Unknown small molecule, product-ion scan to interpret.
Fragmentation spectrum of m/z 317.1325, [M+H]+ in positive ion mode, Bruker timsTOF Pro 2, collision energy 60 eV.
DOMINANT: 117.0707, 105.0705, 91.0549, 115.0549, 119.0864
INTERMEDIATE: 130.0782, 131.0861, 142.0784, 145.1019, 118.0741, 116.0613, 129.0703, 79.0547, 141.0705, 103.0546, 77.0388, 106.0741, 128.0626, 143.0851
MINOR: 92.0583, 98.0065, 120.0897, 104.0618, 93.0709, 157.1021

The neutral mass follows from [M+H]+ as 317.1325 - 1.0073 = 316.1252 Da.
For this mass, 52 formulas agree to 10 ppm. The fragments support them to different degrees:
C14H21FN2O3S -1.5 ppm, 100%
C17H20N2O2S +2.1 ppm, 100%
C14H18F2N2O4 +5.6 ppm, 100%
While C17H20N2O2S and C14H18F2N2O4 explain an equal share of the peaks, the assignment goes to C17H20N2O2S (+2.1 ppm, RDBE 9).
Assign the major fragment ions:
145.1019 C11H13+, loss of C6H8N2O2S
142.0784 C11H10+, loss of C6H11N2O2S
131.0861 C10H11+, loss of C7H10N2O2S
130.0782 C10H10+, loss of C7H11N2O2S
119.0864 C9H11+, loss of C8H10N2O2S
117.0707 C9H9+, loss of C8H12N2O2S
115.0549 C9H7+, loss of C8H14N2O2S
105.0705 C8H9+, loss of C9H12N2O2S
91.0549 C7H7+, loss of C10H14N2O2S
Each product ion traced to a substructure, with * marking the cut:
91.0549 *c1ccc(C)cc1
ID: Cc1ccc(C2(C(=O)NCc3nccs3)CCOCC2)cc1  FORMULA: C17H20N2O2S
